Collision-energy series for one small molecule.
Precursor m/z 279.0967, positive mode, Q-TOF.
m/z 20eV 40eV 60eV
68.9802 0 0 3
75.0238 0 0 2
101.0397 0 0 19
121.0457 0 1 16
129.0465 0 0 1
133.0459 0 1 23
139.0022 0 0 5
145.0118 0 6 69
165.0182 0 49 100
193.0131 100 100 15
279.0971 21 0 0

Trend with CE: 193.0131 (C10H6FOS+) dominant early, 165.0182 (C9H6FS+) dominant late.
ADDUCT	[M+H]+
FRAGMENTS	193.0131 C10H6FOS+, 165.0182 C9H6FS+
FORMULA	C14H15FN2OS
SMILES	c1(F)cccc2sc(C(=O)N3CCC(N)C3)c(C)c12
